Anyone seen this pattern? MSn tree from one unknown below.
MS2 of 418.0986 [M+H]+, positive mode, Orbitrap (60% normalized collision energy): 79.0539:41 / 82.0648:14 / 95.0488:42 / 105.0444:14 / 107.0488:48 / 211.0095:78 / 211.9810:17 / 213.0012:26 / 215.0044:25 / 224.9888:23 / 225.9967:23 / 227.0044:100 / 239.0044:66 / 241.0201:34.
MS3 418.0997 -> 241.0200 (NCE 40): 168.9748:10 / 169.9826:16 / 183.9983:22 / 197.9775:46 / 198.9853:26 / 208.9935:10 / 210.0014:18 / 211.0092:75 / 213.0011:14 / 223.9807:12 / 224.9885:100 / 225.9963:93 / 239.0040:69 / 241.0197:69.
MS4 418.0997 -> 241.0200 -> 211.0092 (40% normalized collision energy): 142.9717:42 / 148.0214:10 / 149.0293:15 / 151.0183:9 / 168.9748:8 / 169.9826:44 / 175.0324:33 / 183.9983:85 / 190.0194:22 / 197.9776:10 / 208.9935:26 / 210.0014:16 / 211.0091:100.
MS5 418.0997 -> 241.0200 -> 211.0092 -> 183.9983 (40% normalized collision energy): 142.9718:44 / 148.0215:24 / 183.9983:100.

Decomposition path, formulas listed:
C20H21ClN3O3S+ -(C10H11NO2)-> C10H10ClN2OS+ -(CH2O)-> C9H8ClN2S+ -(CHN)-> C8H7ClNS+
formula: C20H20ClN3O3S
smiles: COc1ccc(Cl)c2sc(N3CCN(C(=O)COc4ccccc4)CC3)nc12
